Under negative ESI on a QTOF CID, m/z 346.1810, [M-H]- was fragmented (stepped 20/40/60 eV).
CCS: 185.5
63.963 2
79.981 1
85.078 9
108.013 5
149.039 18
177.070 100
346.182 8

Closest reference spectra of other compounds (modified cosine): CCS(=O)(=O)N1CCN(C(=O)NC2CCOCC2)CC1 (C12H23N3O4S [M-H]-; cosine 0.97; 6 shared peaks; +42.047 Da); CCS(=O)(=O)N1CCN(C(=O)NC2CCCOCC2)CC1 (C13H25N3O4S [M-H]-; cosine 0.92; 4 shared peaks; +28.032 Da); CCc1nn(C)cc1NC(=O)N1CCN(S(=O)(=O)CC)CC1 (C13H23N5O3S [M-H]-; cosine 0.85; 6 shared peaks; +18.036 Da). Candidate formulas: C23H25NO2 (-0.7 ppm), C15H29N3O4S (+1.1 ppm), C17H31Cl2N3 (-3.5 ppm); 33 CHNOPSFCl formulas within 10 ppm. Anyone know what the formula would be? C15H29N3O4S. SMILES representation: CCS(=O)(=O)N1CCN(C(=O)NC2CC(C)(C)OC2(C)C)CC1.
